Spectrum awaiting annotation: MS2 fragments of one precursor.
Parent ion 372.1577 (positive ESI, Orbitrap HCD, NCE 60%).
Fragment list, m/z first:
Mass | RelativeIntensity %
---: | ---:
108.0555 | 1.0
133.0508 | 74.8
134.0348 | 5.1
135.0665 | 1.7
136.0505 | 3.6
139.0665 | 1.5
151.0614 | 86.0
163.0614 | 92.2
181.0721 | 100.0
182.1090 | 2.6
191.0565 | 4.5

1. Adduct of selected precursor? [M+H]+
2. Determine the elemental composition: C17H18FN7O2
3. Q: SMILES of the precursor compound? Cn1ncc2c(=O)n(CC(=O)N3CCN(c4cncc(F)c4)CC3)cnc21
